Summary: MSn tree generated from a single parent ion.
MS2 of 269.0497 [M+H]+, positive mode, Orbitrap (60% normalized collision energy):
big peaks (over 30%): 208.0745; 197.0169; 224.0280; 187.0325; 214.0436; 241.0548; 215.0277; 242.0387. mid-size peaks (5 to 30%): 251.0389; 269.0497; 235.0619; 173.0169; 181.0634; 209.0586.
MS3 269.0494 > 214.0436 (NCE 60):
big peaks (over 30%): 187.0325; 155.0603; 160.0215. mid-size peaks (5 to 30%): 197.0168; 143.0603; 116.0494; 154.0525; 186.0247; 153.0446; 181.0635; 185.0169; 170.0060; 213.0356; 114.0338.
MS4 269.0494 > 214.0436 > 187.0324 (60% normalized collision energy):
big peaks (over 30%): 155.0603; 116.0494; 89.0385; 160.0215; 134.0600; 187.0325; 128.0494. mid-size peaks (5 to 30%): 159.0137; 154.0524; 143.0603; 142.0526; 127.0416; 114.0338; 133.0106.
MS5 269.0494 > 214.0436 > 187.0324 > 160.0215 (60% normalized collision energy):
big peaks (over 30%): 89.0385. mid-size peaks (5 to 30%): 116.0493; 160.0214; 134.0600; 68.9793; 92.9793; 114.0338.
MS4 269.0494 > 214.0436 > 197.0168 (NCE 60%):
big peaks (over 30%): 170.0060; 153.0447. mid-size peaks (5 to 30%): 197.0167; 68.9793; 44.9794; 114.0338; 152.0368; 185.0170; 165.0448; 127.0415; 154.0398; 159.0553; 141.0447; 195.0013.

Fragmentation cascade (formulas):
C13H9N4OS+ -(C2HNO)-> C11H8N3S+ -(CHN)-> C10H7N2S+ -(CHN)-> C9H6NS+
C13H9N4OS+ -(C2HNO)-> C11H8N3S+ -(H3N)-> C11H5N2S+
Which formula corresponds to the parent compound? C13H8N4OS
Assigned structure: c1nc2ccc3c(c2s1)C(=Cc1cnc[nH]1)C(=O)N3
